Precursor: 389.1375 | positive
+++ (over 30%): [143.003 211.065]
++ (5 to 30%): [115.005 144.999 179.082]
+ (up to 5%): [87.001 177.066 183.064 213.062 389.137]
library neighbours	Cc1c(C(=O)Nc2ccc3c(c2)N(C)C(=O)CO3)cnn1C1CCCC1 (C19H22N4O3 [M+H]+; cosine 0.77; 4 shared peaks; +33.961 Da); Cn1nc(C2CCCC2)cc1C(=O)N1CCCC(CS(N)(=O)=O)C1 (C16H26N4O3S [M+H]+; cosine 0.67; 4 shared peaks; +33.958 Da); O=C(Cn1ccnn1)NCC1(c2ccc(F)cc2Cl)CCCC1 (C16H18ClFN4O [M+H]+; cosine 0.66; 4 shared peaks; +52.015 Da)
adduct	[M+H]+
formula	C17H20N6O3S
fragments	179.082 C9H11N2O2+
groups	methoxy; thioether; benzene ring
smiles	COc1ccc(-c2noc(CSc3nnnn3C3CCCC3)n2)cc1OC
instrument	Bruker timsTOF Pro 2
collision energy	20 eV
ccs	196.5
